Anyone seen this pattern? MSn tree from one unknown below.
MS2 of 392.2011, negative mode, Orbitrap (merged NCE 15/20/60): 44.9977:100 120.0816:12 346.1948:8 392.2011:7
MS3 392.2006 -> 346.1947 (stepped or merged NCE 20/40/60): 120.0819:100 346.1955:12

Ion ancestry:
C20H30N3O3S- -(CH2O2)-> C19H28N3OS-
adduct: [M+HCOO]-
formula: C19H29N3OS
smiles: c1(C)ccc(NC(=O)NCC2CCN(C3CCSC3)CC2)cc1C
